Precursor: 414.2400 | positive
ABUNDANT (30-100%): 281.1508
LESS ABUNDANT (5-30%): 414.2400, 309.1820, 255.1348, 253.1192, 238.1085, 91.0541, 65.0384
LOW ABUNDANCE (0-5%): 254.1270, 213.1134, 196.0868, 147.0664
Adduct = [M+H]+
Formula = C24H27N7
Fragments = 309.1820 C17H21N6+; 281.1508 C15H17N6+; 238.1085 C13H12N5+; 91.0541 C7H7+; 65.0384 C5H5+
Groups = tertiary amine; aniline nitrogen; benzene ring; piperazine; pyrazole; pyrimidine
Smiles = Cc1ccc(Nc2nc(N3CCN(Cc4ccccc4)CC3)nc3c2cnn3C)cc1
Instrument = Orbitrap ID-X, MSn scans merged into one pseudo-MS2
Collision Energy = NCE 20/30/40/60 merged
